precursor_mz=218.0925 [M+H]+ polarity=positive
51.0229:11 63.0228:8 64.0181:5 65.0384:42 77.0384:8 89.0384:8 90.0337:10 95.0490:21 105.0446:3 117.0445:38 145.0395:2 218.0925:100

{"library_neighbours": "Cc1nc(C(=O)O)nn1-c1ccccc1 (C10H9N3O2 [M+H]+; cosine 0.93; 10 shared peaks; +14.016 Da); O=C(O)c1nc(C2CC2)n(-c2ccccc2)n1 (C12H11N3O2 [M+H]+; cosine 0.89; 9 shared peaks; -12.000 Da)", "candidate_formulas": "C11H11N3O2 (+0.4 ppm), C6H14F3N3S (-3.8 ppm), C8H12FN3O3 (-4.8 ppm); 5 CHNOPSFCl formulas within 5 ppm", "formula": "C11H11N3O2", "smiles": "CCc1nc(C(=O)O)nn1-c1ccccc1", "instrument": "Orbitrap ID-X, MSn scans merged into one pseudo-MS2", "collision_energy": "NCE 20/40/45/60 merged"}
